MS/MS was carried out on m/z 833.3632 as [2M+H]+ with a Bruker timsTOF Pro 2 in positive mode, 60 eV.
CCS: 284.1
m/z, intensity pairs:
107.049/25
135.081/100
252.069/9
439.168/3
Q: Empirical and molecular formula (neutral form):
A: C22H28N2O4S
Q: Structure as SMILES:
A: N(C)(Cc1ccc(OCC)cc1)C(=O)c1cc(S(=O)(=O)N2CCCC2)ccc1C
